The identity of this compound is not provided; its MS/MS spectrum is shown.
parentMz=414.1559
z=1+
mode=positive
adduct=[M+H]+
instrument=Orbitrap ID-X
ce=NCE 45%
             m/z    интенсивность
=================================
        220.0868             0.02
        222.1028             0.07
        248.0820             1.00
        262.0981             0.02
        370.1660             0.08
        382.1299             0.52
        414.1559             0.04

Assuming [M+H]+, what neutral mass results? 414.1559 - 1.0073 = 413.1486 Da.
Mass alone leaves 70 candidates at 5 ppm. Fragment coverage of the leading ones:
C23H19N5O3 -0.4 ppm, 100%
C10H26F3N7O3S2 -1.1 ppm, 100%
C17H20N9O2P +2.1 ppm, 100%
Equal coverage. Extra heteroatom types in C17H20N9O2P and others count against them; C23H19N5O3 stands (-0.4 ppm, RDBE 17).
MS2 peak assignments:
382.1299 C22H16N5O2+, loss of methanol (CH4O)
370.1660 C22H20N5O+, loss of carbon dioxide (CO2)
248.0820 C15H10N3O+, loss of C8H10N2O2
222.1028 C14H12N3+, loss of C9H8N2O3
Result: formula C23H19N5O3, SMILES COC(=O)Nc1ccc(NC(=O)c2cn(-c3ccccc3)nc2-c2cccnc2)cc1
